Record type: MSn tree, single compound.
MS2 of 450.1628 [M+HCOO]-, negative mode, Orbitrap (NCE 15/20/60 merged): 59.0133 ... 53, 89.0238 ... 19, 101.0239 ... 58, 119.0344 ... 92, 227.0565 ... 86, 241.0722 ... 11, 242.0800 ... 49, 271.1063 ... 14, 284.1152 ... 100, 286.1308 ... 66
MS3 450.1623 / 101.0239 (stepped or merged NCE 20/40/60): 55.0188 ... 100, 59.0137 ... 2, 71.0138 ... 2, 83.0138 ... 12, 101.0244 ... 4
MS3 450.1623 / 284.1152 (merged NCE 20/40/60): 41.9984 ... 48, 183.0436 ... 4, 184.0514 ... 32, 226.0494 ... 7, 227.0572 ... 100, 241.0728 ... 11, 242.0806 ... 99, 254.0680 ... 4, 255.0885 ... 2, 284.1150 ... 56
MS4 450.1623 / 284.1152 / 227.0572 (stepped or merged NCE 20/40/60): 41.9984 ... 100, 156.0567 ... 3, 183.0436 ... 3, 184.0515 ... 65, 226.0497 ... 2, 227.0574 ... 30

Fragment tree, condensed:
C19H24N5O8-, minus C15H19N5O5 gives C4H5O3-
C19H24N5O8-, minus C5H10O6 gives C14H14N5O2-, minus C3H7N gives C11H7N4O2-
{"formula": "C18H23N5O6", "np_class": "Alkaloids / Pseudoalkaloids", "smiles": "Cc1cc2nc3c(=O)[nH]c(=O)nc-3n(CC(O)C(O)C(O)CO)c2cc1N(C)C", "name": "Roseoflavin"}
